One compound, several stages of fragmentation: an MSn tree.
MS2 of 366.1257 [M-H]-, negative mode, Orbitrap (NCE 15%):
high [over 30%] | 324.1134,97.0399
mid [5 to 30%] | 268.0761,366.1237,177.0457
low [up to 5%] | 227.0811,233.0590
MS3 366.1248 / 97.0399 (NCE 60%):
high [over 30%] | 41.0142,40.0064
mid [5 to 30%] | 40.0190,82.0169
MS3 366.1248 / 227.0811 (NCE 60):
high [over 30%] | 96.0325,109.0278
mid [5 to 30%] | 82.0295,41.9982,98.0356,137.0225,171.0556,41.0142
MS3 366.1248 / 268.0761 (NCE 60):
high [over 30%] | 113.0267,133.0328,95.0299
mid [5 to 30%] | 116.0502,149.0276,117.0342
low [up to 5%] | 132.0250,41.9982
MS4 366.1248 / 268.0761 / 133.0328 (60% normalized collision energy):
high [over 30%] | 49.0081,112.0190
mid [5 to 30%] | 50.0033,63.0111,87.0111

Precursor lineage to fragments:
C20H17FN3O3-, minus C16H12FNO2 gives C4H5N2O-
C20H17FN3O3-, minus C7H6FNO gives C13H11N2O2-
Question: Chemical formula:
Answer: C20H18FN3O3
Question: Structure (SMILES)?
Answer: Cc1cc(NC(=O)C(Cc2ccccc2)NC(=O)c2ccc(F)cc2)no1
